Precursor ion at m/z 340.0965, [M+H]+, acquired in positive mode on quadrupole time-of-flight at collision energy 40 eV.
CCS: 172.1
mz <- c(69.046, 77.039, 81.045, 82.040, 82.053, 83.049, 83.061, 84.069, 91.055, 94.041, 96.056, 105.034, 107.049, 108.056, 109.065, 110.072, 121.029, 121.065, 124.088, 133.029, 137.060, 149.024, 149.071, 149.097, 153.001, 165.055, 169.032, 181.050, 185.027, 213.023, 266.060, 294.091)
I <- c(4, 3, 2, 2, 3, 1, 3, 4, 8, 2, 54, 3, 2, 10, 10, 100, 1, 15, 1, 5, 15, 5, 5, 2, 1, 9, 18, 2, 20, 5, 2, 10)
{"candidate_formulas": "C14H17N3O5S (+1.0 ppm), C10H20ClF2NO7 (-1.2 ppm), C17H22ClNS2 (+3.0 ppm), C16H18ClNO5 (+5.5 ppm), C18H17N3S2 (+8.4 ppm); 85 CHNOPSFCl formulas within 10 ppm", "formula": "C14H17N3O5S", "smiles": "CCn1cc(NS(=O)(=O)c2ccc(OC)c(CC(=O)O)c2)cn1", "name": "2-{5-[(1-ethyl-1H-pyrazol-4-yl)sulfamoyl]-2-methoxyphenyl}acetic acid"}
